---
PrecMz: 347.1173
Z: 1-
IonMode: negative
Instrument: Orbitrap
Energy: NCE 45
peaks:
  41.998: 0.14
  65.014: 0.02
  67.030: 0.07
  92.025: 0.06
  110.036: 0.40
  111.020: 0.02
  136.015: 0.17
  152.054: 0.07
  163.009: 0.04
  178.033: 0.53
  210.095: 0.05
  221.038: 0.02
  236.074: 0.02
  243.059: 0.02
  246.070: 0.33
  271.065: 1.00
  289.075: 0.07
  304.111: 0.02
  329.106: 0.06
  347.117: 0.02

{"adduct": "[M-H]-", "formula": "C16H20N4O3S", "smiles": "CC1(C)Cc2c(sc(NC(=O)c3ccn[nH]3)c2C(N)=O)C(C)(C)O1"}
